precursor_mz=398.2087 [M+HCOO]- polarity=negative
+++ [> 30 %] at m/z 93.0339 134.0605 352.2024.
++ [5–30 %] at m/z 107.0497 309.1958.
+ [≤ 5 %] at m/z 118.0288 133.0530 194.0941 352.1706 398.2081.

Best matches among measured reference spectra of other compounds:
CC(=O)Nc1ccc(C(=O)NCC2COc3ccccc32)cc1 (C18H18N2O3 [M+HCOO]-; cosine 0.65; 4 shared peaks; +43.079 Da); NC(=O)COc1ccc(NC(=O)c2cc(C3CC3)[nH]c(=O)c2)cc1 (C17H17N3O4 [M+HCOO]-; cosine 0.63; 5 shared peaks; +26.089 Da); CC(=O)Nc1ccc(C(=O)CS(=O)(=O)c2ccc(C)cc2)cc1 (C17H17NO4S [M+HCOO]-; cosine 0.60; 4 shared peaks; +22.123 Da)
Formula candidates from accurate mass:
C21H27N3O2 (+0.5 ppm), C16H27F4N3O (+4.2 ppm), C13H28FN5O5 (+8.6 ppm); 30 CHNOPSFCl formulas within 10 ppm
Best-fit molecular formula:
C21H27N3O2
Formula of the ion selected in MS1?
C22H28N3O4-
For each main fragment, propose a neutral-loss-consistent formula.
352.2024 C21H26N3O2-, 134.0605 C8H8NO-, 93.0339 C6H5O-
Suggested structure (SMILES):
CC(C)N(C)Cc1ccccc1CNC(=O)NC1COc2ccccc21
MS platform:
Bruker timsTOF Pro 2
Collision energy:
stepped 20/40/60 eV
Collision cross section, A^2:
201.5
